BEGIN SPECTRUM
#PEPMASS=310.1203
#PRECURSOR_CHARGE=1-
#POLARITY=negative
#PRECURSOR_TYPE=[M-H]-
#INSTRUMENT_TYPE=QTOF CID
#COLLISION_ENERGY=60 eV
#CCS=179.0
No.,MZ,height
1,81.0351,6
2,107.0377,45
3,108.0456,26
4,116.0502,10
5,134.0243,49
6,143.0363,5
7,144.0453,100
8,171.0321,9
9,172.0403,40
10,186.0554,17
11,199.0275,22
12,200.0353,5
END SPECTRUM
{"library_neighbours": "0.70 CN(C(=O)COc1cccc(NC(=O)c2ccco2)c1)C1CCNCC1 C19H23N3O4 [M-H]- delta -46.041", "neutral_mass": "311.1270", "formula": "C17H17N3O3", "smiles": "C(COc1cccc(NC(=O)c2coc(C)c2)c1)n1ccnc1"}
